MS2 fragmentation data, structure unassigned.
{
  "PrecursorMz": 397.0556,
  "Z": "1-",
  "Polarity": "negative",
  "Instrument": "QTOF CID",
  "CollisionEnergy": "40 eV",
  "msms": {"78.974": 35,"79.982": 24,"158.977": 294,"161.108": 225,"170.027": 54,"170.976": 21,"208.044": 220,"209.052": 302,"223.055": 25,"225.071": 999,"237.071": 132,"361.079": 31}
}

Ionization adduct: [M-H]-. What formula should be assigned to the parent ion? C18H19Cl2N2O2S-. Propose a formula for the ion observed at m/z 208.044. C10H10NO2S-. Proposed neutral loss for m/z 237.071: C7H6Cl2. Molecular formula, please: C18H20Cl2N2O2S. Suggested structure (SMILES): NS(=O)(=O)c1ccc2c(c1)C(NCCc1cc(Cl)cc(Cl)c1)CCC2.
